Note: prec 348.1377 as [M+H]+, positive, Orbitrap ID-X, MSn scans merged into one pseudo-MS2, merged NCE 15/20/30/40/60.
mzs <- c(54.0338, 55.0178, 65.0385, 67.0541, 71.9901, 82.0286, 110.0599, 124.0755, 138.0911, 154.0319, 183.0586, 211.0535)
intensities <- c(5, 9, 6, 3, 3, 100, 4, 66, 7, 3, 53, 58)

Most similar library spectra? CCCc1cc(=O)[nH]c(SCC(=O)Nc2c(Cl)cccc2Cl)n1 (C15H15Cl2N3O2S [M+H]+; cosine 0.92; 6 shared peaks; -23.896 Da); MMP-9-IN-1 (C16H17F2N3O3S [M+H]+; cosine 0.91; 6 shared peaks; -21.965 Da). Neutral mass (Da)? 347.1304. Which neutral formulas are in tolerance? C17H21N3O3S (+0.2 ppm), C12H24F3N3OS2 (-2.5 ppm), C12H21F4N3O2S (+3.9 ppm), C15H26NO4PS (-4.6 ppm); 37 CHNOPSFCl formulas within 5 ppm. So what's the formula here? C17H21N3O3S. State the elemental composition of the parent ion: C17H22N3O3S+. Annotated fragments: 211.0535 C9H11N2O2S+, 183.0586 C8H11N2OS+, 138.0911 C8H12NO+, 124.0755 C7H10NO+, 65.0385 C5H5+. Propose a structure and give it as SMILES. CCCc1cc(=O)nc(SCC(=O)Nc2ccc(OCC)cc2)[nH]1.
